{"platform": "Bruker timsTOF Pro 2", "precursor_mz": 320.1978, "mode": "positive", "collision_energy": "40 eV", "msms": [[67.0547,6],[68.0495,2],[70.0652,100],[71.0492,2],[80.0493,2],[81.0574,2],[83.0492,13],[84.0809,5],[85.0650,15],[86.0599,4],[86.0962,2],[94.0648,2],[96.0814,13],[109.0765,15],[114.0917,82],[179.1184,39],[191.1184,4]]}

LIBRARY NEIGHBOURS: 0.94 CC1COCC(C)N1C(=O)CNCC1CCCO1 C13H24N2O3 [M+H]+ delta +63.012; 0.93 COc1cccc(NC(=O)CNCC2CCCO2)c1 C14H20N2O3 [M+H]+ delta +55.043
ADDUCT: [M+H]+
CANDIDATE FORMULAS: C14H26FN3O4 (-0.7 ppm), C17H25N3O3 (+2.9 ppm), C15H22FN7 (-4.9 ppm), C12H26ClN7O (+5.6 ppm), C17H25F4N (-5.6 ppm); 17 CHNOPSFCl formulas within 10 ppm
FORMULA: C17H25N3O3
FRAGMENTS: 179.1184 C10H15N2O+; 114.0917 C6H12NO+; 70.0652 C4H8N+
GROUPS: amide, secondary amine, benzene ring
NAME: 2-methyl-N-[4-(2-{[(oxolan-2-yl)methyl]amino}acetamido)phenyl]propanamide
SMILES: CC(C)C(=O)Nc1ccc(NC(=O)CNCC2CCCO2)cc1
